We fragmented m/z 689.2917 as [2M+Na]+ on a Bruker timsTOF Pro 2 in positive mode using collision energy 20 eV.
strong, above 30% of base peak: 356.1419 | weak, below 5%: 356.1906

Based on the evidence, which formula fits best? C17H23N3O2S.
